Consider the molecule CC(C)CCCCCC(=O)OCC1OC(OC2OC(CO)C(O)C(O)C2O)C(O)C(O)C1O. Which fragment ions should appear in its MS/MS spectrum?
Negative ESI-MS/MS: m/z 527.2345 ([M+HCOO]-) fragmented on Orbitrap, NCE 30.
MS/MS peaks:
weak (up to 5%):
59.014, 71.014, 119.035, 341.107
medium (5 to 30%):
87.008, 89.024, 101.024, 113.024, 143.035, 161.045
strong (over 30%):
157.123, 323.097
